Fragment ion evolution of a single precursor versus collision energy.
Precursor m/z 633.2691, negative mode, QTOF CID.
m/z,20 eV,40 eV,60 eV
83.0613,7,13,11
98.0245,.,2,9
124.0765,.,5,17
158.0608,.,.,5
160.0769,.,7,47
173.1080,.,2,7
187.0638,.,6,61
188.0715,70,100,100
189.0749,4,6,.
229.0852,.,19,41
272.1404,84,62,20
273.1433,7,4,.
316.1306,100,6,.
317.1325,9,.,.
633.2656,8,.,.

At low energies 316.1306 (C16H18N3O4-) dominates the spectrum; 188.0715 (C11H10NO2-) does so at high energies.
Q: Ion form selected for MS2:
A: [2M-H]-
Q: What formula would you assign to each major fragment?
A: 316.1306 C16H18N3O4-, 272.1404 C15H18N3O2-, 188.0715 C11H10NO2-, 160.0769 C10H10NO-, 124.0765 C7H10NO-, 83.0613 C4H7N2-
Q: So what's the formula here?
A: C16H19N3O4
Q: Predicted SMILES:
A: c1(C(C)C)noc(CCC(=O)Nc2cccc(CC(=O)O)c2)n1
Q: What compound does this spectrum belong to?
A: 2-(3-{3-[3-(propan-2-yl)-1,2,4-oxadiazol-5-yl]propanamido}phenyl)acetic acid
